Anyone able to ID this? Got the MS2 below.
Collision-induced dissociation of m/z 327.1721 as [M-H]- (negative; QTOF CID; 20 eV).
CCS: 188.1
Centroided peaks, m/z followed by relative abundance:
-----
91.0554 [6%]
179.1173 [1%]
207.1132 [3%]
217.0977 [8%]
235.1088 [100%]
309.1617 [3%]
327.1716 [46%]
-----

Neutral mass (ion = [M-H]-): 327.1721 + 1.0073 = 328.1794 Da.
Note: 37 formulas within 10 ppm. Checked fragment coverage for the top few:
C12H24N8OS 0.0 ppm, 100%
C19H24N2O3 +2.1 ppm, 100%
C14H25ClN6O +4.7 ppm, 100%
C13H25N6O2P +5.2 ppm, 100%
C12H21FN8O2 +6.8 ppm, 100%
Rather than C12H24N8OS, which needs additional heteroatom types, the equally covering C19H24N2O3 is selected (+2.1 ppm, RDBE 9).
Candidate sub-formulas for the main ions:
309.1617 C19H21N2O2-, loss of water (H2O)
235.1088 C12H15N2O3-, loss of toluene (C7H8)
217.0977 C12H13N2O2-, loss of C7H10O
91.0554 C7H7-, loss of C12H16N2O3
Substructures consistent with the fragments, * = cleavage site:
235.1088 *C(O)CN(C)C(=O)c1cc(O)nc(C(C)C)c1
91.0554 *Cc1ccccc1
Hence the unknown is CC(C)c1cc(C(=O)N(C)CC(O)Cc2ccccc2)cc(O)n1, corresponding to C19H24N2O3.
